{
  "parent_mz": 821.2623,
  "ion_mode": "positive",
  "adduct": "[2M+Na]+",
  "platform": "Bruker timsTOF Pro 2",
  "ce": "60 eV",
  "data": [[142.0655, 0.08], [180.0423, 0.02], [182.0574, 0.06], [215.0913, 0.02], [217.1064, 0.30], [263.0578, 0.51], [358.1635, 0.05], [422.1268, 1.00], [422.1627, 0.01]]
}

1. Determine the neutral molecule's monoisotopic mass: 399.1365
2. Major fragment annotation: 217.1064 C9H14N4NaO+, 142.0655 C10H8N+
3. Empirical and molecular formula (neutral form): C19H21N5O3S
4. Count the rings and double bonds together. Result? 12
5. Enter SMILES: Cn1nccc1N1CCCC(NS(=O)(=O)Cc2cccc3cccnc23)C1=O
